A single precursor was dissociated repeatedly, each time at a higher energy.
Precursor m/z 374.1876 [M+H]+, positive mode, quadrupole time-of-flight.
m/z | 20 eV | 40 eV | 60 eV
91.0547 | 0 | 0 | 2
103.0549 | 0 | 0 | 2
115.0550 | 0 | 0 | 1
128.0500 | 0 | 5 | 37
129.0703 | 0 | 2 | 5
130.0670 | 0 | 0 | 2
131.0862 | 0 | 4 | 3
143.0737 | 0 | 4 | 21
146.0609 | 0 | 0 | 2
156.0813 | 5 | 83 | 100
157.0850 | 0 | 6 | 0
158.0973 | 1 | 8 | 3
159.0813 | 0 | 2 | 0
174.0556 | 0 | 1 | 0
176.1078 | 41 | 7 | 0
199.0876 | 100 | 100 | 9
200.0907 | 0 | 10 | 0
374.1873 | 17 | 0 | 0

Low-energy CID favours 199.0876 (C12H11N2O+), whereas high-energy CID favours 156.0813 (C11H10N+).
Base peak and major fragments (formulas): 199.0876 C12H11N2O+, 176.1078 C11H14NO+, 156.0813 C11H10N+, 143.0737 C10H9N+, 128.0500 C9H6N+. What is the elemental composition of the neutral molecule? C23H23N3O2. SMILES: O=C(NCCc1ccc2ccccc2n1)N1CCC2(C1)OCc1ccccc12.
